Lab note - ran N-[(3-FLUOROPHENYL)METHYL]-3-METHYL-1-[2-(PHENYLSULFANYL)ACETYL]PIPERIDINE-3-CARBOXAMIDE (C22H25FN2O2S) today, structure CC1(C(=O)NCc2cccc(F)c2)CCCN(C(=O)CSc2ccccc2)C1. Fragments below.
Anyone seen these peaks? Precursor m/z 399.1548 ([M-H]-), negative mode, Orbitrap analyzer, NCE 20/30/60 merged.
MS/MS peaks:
HIGH: [180.082 / 249.141]
MID: [109.011 / 149.006 / 399.156]
LOW: [95.030]
